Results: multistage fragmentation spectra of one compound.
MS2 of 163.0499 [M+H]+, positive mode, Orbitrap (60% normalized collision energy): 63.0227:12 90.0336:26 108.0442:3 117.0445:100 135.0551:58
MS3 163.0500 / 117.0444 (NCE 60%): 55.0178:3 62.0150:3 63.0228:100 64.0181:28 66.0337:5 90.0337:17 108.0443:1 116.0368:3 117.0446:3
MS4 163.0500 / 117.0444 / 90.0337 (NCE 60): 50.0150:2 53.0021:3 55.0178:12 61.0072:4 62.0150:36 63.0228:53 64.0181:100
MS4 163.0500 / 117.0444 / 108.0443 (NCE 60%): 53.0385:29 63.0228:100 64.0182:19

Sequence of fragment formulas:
C8H7N2O2+, minus CH2O2 gives C7H5N2+, minus CHN gives C6H4N+
From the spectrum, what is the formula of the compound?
C8H6N2O2
What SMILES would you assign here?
O=C(O)c1ccc2[nH]ccc2n1
Identified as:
1H-pyrrolo[3,2-b]pyridine-5-carboxylic acid
